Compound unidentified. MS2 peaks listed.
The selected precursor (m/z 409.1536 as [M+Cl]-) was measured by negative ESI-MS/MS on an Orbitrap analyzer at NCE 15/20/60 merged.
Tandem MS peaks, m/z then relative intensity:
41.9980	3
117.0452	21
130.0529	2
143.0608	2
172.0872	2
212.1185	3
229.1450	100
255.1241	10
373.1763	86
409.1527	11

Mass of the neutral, [M+Cl]- basis: 409.1536 - 34.9694 = 374.1842 Da
Neutral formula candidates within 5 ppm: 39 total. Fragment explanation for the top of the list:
C16H22F4N6 0.0 ppm, 60%
C13H26N8O3S -1.8 ppm, 53%
C21H22N6O -3.5 ppm, 100%
Checked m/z 41.9980 again - fits CNO- under C21H22N6O, nothing fits under C16H22F4N6.
C21H22N6O was retained as the molecular formula: -3.5 ppm, RDBE 14, best fragment agreement.
My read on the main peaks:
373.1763 C21H21N6O-, loss of hydrogen chloride (ClH)
255.1241 C14H15N4O-, loss of C7H7ClN2
229.1450 C13H17N4-, loss of C8H5ClN2O
212.1185 C13H14N3-, loss of C8H8ClN3O
117.0452 C7H5N2-, loss of C14H17ClN4O
Annotation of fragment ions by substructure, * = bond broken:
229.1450 *NC1CCN(C)C(c2nc3ccccc3[nH]2)C1
212.1185 *C1CCN(C)C(c2nc3ccccc3[nH]2)C1
The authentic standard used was Glasdegib, C21H22N6O, SMILES c1cc(NC(=O)NC2CCN(C)C(c3nc4ccccc4[nH]3)C2)ccc1C#N.
What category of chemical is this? Benzenoids > Benzene and substituted derivatives > N-phenylureas
